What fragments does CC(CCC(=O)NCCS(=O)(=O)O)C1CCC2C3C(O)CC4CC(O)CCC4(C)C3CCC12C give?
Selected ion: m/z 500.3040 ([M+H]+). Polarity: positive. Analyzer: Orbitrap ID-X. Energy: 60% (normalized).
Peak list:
55.0539 ... 15 <C4H7+>
67.0539 ... 19 <C5H7+>
72.0804 ... 100 <C4H10N+>
79.0538 ... 21 <C6H7+>
81.0695 ... 29 <C6H9+>
91.0539 ... 15 <C7H7+>
93.0695 ... 29 <C7H9+>
95.0851 ... 25 <C7H11+>
105.0694 ... 29 <C8H9+>
107.0851 ... 37 <C8H11+>
109.1008 ... 16 <C8H13+>
119.0851 ... 31 <C9H11+>
121.1007 ... 21 <C9H13+>
126.0215 ... 87 <C2H8NO3S+>
131.0852 ... 14 <C10H11+>
133.1008 ... 30 <C10H13+>
135.1166 ... 16 <C10H15+>
145.1007 ... 25 <C11H13+>
147.1161 ... 21 <C11H15+>
159.1164 ... 26 <C12H15+>
